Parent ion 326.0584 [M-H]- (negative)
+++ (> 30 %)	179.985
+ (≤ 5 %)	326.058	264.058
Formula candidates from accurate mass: C14H12F3N3OS (+1.1 ppm), C18H14ClNO3 (-1.7 ppm), C13H14ClF4NO2 (+2.3 ppm), C19H9F4N (-4.4 ppm); 37 CHNOPSFCl formulas within 5 ppm
Which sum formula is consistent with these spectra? C18H14ClNO3
What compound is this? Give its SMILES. O=C1c2ccccc2CCC1C1(O)C(=O)Nc2ccc(Cl)cc21
Which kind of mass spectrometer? Orbitrap ID-X
CE: 15% (normalized)
